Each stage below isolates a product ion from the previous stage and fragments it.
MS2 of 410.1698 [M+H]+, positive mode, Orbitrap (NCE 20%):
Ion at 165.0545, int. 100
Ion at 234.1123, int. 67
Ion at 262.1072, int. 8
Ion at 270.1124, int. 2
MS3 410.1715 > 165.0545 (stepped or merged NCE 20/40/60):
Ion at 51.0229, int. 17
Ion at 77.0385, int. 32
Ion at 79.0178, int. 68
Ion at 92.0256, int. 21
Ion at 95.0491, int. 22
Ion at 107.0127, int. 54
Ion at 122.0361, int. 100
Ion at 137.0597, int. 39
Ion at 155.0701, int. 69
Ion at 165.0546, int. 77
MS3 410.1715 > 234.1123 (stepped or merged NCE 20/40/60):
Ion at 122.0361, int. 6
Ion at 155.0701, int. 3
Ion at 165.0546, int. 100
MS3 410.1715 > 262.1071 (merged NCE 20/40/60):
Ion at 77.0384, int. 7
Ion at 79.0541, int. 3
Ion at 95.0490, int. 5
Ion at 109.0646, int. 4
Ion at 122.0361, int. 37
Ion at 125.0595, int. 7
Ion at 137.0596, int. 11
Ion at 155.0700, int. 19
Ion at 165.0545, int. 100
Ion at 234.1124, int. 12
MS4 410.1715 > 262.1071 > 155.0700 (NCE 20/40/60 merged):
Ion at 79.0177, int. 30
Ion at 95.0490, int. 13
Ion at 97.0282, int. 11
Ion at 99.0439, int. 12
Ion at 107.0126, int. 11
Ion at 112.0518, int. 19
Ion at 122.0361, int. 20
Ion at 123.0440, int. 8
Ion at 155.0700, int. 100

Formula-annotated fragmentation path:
C22H24N3O5+ -(C13H15N3O2)-> C9H9O3+
C22H24N3O5+ -(C9H8N2O2)-> C13H16NO3+
{"formula": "C22H23N3O5", "name": "5-[1-(2,6-DIMETHOXYBENZOYL)PYRROLIDIN-2-YL]-3-(4-METHOXYPHENYL)-1,2,4-OXADIAZOLE", "smiles": "COc1ccc(-c2noc(C3CCCN3C(=O)c3c(OC)cccc3OC)n2)cc1"}
